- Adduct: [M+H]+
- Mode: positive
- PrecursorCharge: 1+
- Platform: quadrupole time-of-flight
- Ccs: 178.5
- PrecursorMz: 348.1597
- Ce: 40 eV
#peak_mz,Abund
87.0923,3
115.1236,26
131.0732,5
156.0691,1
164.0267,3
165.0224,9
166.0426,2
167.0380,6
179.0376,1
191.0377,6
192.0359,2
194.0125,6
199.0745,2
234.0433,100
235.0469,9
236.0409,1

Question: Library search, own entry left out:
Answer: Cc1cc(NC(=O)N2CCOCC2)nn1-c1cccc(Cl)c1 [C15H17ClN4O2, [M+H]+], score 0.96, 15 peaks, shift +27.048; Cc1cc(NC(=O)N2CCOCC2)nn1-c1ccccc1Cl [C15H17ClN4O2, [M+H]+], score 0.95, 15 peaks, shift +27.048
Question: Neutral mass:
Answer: 347.1513
Question: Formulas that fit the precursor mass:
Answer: C17H22ClN5O (+3.3 ppm), C12H27FNO7P (+4.3 ppm), C17H19F2N5O (-9.6 ppm); 59 CHNOPSFCl formulas within 10 ppm
Question: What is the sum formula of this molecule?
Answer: C17H22ClN5O
Question: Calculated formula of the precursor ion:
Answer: C17H23ClN5O+
Question: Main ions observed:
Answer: 234.0433 C11H9ClN3O+, 191.0377 C10H8ClN2+, 115.1236 C6H15N2+
Question: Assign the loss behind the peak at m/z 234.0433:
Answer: C6H14N2
Question: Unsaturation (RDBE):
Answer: 9
Question: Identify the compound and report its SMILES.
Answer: Cc1cc(NC(=O)N2CCCN(C)CC2)nn1-c1ccc(Cl)cc1
Question: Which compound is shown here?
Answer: N-[1-(4-chlorophenyl)-5-methyl-1H-pyrazol-3-yl]-4-methyl-1,4-diazepane-1-carboxamide
